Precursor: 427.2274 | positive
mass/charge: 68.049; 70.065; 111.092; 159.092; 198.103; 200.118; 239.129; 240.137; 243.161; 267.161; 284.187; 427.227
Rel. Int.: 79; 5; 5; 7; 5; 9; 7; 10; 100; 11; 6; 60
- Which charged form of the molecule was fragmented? [M+H]+
- What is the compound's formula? C22H30N6OS
- Elemental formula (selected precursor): C22H31N6OS+
- Can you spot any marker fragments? 70.065 = pyrrolinium (proline/pyrrolidine immonium)
- Assigned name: Teneligliptin
- Annotated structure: Cc1cc(N2CCN(C3CNC(C(=O)N4CCSC4)C3)CC2)n(-c2ccccc2)n1
- MS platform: Orbitrap ID-X
- Energy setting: merged NCE 20/45/60
